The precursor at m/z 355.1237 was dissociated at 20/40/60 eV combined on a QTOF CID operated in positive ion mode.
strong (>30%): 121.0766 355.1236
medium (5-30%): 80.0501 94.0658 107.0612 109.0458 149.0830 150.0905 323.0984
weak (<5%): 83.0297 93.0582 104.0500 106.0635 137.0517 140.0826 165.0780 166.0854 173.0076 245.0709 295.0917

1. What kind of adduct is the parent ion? [M+H]+
2. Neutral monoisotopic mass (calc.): 354.1162
3. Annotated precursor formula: C15H20FN4O3S+
4. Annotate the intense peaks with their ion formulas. 323.0984 C14H16FN4O2S+; 173.0076 C7H6FO2S+; 109.0458 C7H6F+
5. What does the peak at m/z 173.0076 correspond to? C7H6FO2S+
6. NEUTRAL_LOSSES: CH4O (methanol) to 323.0984
7. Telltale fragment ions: 109.0458 = fluorobenzyl
8. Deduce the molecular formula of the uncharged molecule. C15H19FN4O3S
9. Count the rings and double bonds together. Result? 8
10. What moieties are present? methoxy; sulfonamide; benzene ring; pyrrolidine; aryl fluoride
11. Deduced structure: c1cc(C)c(S(=O)(=O)N2CC(OC)C(c3cn(C)nn3)C2)c(F)c1
